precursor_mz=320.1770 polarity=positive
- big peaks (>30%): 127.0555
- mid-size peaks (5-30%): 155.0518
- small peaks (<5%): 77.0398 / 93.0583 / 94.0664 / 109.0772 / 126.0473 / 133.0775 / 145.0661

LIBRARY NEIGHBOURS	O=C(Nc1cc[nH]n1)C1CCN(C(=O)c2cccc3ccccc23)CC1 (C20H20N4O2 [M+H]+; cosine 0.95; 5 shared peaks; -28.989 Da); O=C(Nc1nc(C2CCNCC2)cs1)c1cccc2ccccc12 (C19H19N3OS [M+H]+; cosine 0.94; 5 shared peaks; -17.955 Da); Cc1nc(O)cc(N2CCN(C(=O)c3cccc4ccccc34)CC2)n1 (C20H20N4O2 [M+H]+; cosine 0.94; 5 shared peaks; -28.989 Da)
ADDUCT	[M+H]+
NEUTRAL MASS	319.1685
FORMULA	C20H21N3O
DIAGNOSTIC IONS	77.0398 = phenyl
RDBE	12
GROUPS	amide; benzene ring; pyrrolidine; pyrazole
SMILES	Cc1n[nH]c(C)c1C1CCCN1C(=O)c1cccc2ccccc12
INSTRUMENT	Bruker timsTOF Pro 2
COLLISION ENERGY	60 eV
